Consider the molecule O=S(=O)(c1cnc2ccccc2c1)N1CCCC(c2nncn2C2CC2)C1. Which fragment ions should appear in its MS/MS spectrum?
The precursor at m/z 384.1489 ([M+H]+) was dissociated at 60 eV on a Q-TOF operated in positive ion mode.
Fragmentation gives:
96.056[0.228] "C4H6N3+"
110.072[0.310] "C5H8N3+"
122.072[0.310] "C6H8N3+"
128.050[0.727] "C9H6N+"
130.066[0.379] "C9H8N+"
136.087[1.000] "C7H10N3+"
150.094[0.235]
162.103[0.297] "C9H12N3+"
